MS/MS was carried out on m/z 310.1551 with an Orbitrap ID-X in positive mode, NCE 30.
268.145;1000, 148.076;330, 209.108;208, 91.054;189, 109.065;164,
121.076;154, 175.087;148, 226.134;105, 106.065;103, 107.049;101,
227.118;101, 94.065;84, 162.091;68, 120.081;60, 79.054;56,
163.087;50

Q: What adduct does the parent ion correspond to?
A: [M+H]+
Q: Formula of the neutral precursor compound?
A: C18H19N3O2
Q: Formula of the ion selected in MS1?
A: C18H20N3O2+
Q: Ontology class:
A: Azobenzenes
Q: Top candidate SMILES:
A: CC(=O)N(C(C)=O)c1ccc(N=Nc2ccccc2C)cc1C
Q: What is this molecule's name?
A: Diacetazotol
